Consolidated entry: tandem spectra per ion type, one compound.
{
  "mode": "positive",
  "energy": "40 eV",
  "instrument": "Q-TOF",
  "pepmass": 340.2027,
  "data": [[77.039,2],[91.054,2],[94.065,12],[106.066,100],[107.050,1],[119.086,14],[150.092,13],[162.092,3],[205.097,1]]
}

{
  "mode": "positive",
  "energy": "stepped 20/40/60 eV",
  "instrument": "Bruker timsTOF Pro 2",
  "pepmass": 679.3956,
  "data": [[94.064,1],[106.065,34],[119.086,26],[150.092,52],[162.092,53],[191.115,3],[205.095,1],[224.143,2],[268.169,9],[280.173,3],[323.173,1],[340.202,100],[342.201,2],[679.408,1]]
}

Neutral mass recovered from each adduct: 339.1954 from 340.2027 as [M+H]+, 339.1942 from 679.3956 as [2M+H]+.
Elemental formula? C20H25N3O2. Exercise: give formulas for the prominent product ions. from the [M+H]+ precursor, 150.092 C9H12NO+; 119.086 C9H11+; 106.066 C7H8N+; 94.065 C6H8N+. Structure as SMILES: CCNC(=O)c1ccc(CNC(=O)NCc2ccc(CC)cc2)cc1.
